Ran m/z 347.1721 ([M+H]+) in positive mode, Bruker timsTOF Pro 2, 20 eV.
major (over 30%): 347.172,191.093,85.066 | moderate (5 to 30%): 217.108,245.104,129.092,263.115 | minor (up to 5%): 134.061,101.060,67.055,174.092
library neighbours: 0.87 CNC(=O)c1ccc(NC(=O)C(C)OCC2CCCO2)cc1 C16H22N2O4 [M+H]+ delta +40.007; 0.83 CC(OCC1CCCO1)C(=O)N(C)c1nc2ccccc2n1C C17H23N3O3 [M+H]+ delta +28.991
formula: C17H22N4O4
smiles: C1CCOC1COC(C)C(=O)Nc1cn(-c2cccc(OC)c2)nn1
